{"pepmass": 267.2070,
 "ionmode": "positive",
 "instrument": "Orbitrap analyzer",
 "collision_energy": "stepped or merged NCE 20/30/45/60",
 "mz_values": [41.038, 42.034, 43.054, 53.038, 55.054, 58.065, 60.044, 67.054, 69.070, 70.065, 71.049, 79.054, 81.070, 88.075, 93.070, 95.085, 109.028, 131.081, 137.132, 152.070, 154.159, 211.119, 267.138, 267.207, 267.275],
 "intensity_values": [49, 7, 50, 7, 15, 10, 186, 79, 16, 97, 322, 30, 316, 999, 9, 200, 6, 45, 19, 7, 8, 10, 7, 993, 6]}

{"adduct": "[M+H]+", "formula": "C15H26N2O2", "groups": "urea", "smiles": "O=C(NC1CCOC1)NC1CCC2CCCCC2C1"}
